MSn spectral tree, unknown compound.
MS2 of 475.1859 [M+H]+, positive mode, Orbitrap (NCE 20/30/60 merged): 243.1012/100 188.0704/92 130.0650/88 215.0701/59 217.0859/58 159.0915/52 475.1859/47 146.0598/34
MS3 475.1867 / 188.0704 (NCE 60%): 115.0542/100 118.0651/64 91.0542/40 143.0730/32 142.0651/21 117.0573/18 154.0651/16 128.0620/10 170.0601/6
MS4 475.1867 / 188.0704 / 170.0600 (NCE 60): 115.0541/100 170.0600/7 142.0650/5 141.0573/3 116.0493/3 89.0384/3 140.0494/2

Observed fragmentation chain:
C27H27N2O6+, minus C16H17NO4 gives C11H10NO2+, minus H2O gives C11H8NO+
Formula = C27H26N2O6
Smiles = Cc1cc(OC(C)C(=O)NC(Cc2c[nH]c3ccccc23)C(=O)O)c2c3c(c(=O)oc2c1)CCC3
Name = EiM07-17202
